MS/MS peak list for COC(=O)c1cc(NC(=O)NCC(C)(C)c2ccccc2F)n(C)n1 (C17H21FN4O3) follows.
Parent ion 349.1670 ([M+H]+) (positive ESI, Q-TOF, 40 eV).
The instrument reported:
high [above 30% of base peak]: 124.0510 [C5H6N3O+] / 150.0304 | mid [5-30%]: 109.0454 [C7H6F+] | low [below 5%]: 317.1416 [C16H18FN4O2+]
